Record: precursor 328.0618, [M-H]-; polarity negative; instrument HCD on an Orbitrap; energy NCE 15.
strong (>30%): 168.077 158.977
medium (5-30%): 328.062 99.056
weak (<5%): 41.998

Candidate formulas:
C14H17Cl2N3O2 (-2.1 ppm), C8H17ClF4N3O2P (+2.3 ppm), C8H11F4N7OS (+2.7 ppm), C10H17FNO8P (+4.5 ppm); 41 CHNOPSFCl formulas within 5 ppm
Neutral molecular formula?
C14H17Cl2N3O2
Best-matching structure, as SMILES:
CC(Cc1ccc(Cl)cc1Cl)NC(=O)N1CCNC(=O)C1
Identify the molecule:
N-[1-(2,4-dichlorophenyl)propan-2-yl]-3-oxopiperazine-1-carboxamide
